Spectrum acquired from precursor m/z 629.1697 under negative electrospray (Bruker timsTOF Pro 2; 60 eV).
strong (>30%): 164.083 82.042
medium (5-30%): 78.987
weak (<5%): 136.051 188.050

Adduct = [2M-H]-
Neutral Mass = 315.0889
Formula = C12H17N3O5S
Smiles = C(=O)(O)C1(C(=O)Nc2ccn(CCS(C)(=O)=O)n2)CCC1
